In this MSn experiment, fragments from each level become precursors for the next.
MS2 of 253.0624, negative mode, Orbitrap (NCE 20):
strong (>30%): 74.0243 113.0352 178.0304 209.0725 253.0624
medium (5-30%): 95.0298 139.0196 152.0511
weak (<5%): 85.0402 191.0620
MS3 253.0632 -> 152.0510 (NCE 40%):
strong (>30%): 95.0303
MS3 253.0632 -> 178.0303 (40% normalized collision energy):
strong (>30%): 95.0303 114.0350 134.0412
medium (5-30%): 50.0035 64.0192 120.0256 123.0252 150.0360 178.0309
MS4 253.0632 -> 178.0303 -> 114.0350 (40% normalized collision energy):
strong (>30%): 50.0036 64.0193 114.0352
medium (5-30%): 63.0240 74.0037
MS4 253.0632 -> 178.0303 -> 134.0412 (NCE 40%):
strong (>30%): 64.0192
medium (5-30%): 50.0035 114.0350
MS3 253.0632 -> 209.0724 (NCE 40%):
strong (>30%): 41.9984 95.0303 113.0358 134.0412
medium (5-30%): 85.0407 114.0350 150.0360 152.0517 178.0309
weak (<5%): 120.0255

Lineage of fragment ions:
C11H10FN2O4- -(C2H5NO2)-> C9H5FNO2- -(CHFO2)-> C8H4N-
C11H10FN2O4- -(C2H5NO2)-> C9H5FNO2- -(CO2)-> C8H5FN-
C11H10FN2O4- -(CO2)-> C10H10FN2O2-
PRECURSOR_TYPE: [M-H]-. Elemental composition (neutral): C11H11FN2O4. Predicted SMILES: O=C(O)CNC(=O)CNC(=O)c1ccc(F)cc1.
